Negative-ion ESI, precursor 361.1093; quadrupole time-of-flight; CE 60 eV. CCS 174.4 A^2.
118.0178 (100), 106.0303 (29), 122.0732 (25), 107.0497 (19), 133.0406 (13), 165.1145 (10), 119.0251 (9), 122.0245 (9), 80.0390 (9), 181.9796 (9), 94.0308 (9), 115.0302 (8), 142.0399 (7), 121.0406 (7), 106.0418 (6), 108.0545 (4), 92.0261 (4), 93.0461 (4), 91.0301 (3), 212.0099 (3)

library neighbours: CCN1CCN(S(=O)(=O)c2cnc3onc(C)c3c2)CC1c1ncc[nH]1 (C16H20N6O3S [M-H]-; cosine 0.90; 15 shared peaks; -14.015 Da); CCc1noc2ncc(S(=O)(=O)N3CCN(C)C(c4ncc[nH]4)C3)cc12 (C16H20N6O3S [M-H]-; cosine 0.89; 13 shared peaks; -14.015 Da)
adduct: [M-H]-
formula: C15H18N6O3S
smiles: Cc1noc2ncc(S(=O)(=O)N3CCN(C)C(c4ncc[nH]4)C3)cc12
name: 2-(1H-imidazol-2-yl)-1-methyl-4-({3-methyl-[1,2]oxazolo[5,4-b]pyridin-5-yl}sulfonyl)piperazine
